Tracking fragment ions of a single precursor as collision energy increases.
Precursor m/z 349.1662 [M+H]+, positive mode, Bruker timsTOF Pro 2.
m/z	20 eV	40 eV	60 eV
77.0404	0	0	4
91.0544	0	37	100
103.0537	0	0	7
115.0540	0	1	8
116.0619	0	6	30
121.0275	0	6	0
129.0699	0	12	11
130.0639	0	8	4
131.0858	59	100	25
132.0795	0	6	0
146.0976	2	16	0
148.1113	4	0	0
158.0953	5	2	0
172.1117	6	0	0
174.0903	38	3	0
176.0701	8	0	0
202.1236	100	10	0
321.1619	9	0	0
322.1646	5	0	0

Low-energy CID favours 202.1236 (C13H16NO+), whereas high-energy CID favours 91.0544 (C7H7+).
- Fragmentation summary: 202.1236 C13H16NO+; 174.0903 C11H12NO+; 146.0976 C10H12N+; 131.0858 C10H11+; 129.0699 C10H9+; 116.0619 C9H8+; 91.0544 C7H7+
- Assigned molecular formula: C20H20N4O2
- What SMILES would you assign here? CC1c2ccccc2CCN1C(=O)CCn1nnc2ccccc2c1=O
